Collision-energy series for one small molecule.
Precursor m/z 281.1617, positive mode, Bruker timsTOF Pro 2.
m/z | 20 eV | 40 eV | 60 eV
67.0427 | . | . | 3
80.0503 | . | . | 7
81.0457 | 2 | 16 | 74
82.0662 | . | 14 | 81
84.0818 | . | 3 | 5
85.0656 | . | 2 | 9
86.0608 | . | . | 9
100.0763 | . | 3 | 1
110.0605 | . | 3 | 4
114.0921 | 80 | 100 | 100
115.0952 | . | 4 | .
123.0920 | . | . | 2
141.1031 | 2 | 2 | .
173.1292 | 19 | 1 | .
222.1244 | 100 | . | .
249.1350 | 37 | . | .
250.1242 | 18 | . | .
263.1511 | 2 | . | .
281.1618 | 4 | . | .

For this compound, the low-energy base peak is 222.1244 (C11H16N3O2+) and the high-energy base peak is 114.0921 (C6H12NO+).
- Anyone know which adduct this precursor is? [M+H]+
- Best-fit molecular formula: C13H20N4O3
- Tentative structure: C(C(=O)N1CCCC1(COC)C(=O)NC)c1ccn[nH]1
